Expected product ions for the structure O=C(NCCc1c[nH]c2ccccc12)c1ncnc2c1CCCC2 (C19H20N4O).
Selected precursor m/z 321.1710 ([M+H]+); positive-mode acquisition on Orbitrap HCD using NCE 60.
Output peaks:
[117.069,11]
[130.065,3]
[133.076,18]
[134.083,6]
[135.091,7]
[136.087,4]
[143.073,6]
[144.080,100]
[148.087,3]
[155.060,3]
[161.071,8]
[162.102,2]
[186.091,33]
[202.134,7]
[321.172,6]
